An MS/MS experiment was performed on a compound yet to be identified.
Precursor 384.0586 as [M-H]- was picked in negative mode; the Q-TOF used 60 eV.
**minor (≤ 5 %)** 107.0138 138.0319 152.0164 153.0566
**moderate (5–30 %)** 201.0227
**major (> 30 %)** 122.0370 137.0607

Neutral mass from [M-H]-: 384.0586 + 1.0073 = 385.0659 Da.
Candidates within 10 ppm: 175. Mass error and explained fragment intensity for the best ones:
C12H7F4N9O2 0.0 ppm, 100%
C12H16ClN9S2 0.0 ppm, 100%
C16H19NO6S2 +1.3 ppm, 100%
C12H7F4N9O2 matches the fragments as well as C16H19NO6S2; still, the formula is C16H19NO6S2 (+1.3 ppm, RDBE 8).
Consistent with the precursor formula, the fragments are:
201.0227 C8H9O4S-, loss of C8H9NO2S
152.0164 C7H6NOS-, loss of C9H12O5S
137.0607 C8H9O2-, loss of C8H9NO4S2
122.0370 C7H6O2-, loss of C9H12NO4S2
Assigned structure COC(=O)c1c(NS(=O)(=O)c2cc(OC)cc(OC)c2)sc(C)c1C; molecular formula C16H19NO6S2.
